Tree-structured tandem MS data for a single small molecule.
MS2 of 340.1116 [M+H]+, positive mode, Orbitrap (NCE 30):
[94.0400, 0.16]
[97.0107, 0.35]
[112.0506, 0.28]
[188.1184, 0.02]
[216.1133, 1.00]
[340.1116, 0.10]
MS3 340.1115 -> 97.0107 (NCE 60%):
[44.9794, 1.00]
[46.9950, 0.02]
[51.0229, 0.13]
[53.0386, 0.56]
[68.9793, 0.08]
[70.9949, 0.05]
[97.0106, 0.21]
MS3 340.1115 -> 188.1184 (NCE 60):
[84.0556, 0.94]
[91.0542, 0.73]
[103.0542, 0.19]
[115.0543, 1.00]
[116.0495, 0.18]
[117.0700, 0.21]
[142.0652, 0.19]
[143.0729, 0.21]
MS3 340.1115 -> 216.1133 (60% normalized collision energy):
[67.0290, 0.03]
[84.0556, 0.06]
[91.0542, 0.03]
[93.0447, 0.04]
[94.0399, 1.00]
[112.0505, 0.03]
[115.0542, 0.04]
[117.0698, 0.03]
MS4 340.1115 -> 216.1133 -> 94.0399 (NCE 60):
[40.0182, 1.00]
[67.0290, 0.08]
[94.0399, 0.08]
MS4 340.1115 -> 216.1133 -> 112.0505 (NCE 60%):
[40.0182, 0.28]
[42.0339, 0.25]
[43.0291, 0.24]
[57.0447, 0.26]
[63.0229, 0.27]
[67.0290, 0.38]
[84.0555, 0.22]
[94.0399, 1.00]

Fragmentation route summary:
C18H18N3O2S+ -(C13H13N3O2)-> C5H5S+
C18H18N3O2S+ -(C7H4O2S)-> C11H14N3+
C18H18N3O2S+ -(C6H4OS)-> C12H14N3O+ -(C8H10O)-> C4H4N3+
C18H18N3O2S+ -(C6H4OS)-> C12H14N3O+ -(C8H8)-> C4H6N3O+
Q: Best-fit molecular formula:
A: C18H17N3O2S
Q: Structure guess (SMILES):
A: c1cc(CC(=O)N2CC(c3ccccc3)C(c3ncon3)C2)cs1
